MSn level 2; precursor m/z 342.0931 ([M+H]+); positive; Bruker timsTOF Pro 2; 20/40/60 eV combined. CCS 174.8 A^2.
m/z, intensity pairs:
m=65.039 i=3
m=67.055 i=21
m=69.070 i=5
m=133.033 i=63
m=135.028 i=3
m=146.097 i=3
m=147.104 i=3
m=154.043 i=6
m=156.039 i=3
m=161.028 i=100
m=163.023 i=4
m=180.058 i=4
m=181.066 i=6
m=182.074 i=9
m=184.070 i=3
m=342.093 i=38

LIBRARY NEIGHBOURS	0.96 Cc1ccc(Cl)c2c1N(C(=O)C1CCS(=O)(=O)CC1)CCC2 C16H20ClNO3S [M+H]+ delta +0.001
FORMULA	C16H20ClNO3S
PRECURSOR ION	C16H21ClNO3S+
SMILES	Cc1cc(Cl)cc2c1N(C(=O)C1CCS(=O)(=O)CC1)CCC2
